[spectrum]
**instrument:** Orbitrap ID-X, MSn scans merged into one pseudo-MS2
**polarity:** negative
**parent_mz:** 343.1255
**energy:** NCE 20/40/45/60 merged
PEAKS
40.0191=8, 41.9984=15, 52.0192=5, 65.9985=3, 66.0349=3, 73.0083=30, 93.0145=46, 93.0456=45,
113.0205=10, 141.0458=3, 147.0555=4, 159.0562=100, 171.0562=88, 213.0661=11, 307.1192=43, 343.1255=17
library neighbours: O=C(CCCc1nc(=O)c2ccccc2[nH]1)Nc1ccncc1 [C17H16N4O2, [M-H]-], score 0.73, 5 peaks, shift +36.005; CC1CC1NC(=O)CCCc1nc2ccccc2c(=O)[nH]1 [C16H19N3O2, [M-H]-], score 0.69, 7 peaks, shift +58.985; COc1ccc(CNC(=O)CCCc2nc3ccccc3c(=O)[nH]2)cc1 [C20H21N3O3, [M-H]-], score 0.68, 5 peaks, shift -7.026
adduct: [M-H]-
candidate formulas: C14H27ClFO4P (+2.4 ppm), C19H18F2N2O2 (-2.5 ppm), C14H21FN4O3S (+2.7 ppm), C21H22ClFO (-4.5 ppm), C17H17F5N2 (+4.6 ppm); 36 CHNOPSFCl formulas within 5 ppm
formula: C19H18F2N2O2
diagnostic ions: 41.9984 = cyanate
smiles: Cc1ccc(N2CCC(NC(=O)c3cc(F)cc(F)c3)C2=O)cc1C
